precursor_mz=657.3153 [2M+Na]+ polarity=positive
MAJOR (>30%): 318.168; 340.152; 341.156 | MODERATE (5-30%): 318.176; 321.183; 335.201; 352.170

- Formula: C18H23NO4
- Assign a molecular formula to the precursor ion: C36H46N2NaO8+
- Label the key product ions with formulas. 340.152 C18H23NNaO4+
- RDBE: 8
- MS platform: Bruker timsTOF Pro 2
- CE: 20 eV
- CCS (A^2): 227.8
